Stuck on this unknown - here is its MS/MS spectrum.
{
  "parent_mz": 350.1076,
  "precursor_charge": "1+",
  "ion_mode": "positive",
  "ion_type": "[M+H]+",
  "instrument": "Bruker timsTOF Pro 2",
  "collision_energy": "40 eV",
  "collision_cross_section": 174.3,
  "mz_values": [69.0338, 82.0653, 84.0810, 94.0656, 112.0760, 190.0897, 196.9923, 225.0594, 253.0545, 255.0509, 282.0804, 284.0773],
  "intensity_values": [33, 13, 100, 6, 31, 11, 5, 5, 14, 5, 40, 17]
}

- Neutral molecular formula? C17H17ClFN3O2
- Structural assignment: O=C(C1CC1)N1CCCC(c2nc(-c3cccc(Cl)c3F)no2)C1
- Proposed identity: 3-[3-(3-chloro-2-fluorophenyl)-1,2,4-oxadiazol-5-yl]-1-cyclopropanecarbonylpiperidine
